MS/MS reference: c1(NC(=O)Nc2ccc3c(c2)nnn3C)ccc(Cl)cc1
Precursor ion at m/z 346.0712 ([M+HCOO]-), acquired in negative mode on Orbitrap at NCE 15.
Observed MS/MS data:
M/Z abundance
300.0657 100
147.0671 5
126.0110 41
